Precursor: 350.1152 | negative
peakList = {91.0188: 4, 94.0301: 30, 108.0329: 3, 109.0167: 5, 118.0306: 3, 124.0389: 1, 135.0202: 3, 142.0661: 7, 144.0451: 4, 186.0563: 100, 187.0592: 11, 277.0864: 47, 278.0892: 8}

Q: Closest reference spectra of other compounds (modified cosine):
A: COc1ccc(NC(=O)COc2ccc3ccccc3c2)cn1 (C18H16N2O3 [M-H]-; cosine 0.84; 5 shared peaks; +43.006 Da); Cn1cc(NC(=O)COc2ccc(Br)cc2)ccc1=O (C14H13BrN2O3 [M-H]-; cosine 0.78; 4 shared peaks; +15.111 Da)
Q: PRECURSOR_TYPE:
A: [M-H]-
Q: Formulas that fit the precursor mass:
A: C19H17N3O4 (+1.6 ppm), C12H14F5N7 (-1.7 ppm), C13H26N3O2PS2 (+5.9 ppm), C18H20F2NO2P (+7.1 ppm), C22H19ClFN (+9.9 ppm); 77 CHNOPSFCl formulas within 10 ppm
Q: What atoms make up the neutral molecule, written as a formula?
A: C19H17N3O4
Q: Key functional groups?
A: amide; methoxy; benzene ring; pyridine
Q: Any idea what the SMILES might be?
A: COc1ccc(NC(=O)COc2cccc(Oc3ccccn3)c2)cn1
Q: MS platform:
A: Bruker timsTOF Pro 2
Q: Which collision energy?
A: 40 eV
Q: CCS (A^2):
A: 179.3
